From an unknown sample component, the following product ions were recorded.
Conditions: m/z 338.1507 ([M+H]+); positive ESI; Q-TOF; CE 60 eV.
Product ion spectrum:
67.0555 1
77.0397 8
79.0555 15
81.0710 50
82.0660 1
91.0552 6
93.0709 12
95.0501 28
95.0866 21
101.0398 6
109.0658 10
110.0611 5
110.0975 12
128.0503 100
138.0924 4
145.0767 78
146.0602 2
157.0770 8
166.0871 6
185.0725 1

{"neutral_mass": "337.1426", "precursor_ion": "C19H20N3O3+", "fragments": "145.0767 C9H9N2+; 128.0503 C9H6N+; 95.0866 C7H11+; 95.0501 C6H7O+; 81.0710 C6H9+", "diagnostic_ions": "77.0397 = phenyl", "formula": "C19H19N3O3", "rdbe": "12", "groups": "amide; imide; benzene ring; pyridine", "smiles": "O=C(CN1C(=O)C2CCCCC2C1=O)Nc1ccc2ccccc2n1", "name": "2-(1,3-dioxo-octahydro-1H-isoindol-2-yl)-N-(quinolin-2-yl)acetamide"}
